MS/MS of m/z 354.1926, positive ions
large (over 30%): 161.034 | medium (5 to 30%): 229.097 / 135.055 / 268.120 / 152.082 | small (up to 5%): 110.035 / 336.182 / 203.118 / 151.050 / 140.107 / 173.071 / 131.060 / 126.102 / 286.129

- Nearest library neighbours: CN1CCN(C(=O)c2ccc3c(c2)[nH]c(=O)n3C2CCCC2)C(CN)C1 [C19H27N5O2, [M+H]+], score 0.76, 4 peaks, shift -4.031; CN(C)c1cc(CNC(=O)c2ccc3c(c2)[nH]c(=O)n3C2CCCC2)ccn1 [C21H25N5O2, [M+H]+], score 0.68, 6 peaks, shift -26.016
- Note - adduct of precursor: [M+H]+
- Candidate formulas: C19H23N5O2 (+0.4 ppm), C11H24F5N5O2 (+0.9 ppm), C14H24ClN9 (+2.8 ppm), C18H28ClN3O2 (-4.8 ppm); 18 CHNOPSFCl formulas within 5 ppm
- Which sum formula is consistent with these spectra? C19H23N5O2
- Resolved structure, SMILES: CC(C)c1cc(NC(=O)c2ccc3c(c2)[nH]c(=O)n3C2CCCC2)n[nH]1
- Which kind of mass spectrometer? Orbitrap ID-X
- Which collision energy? NCE 45
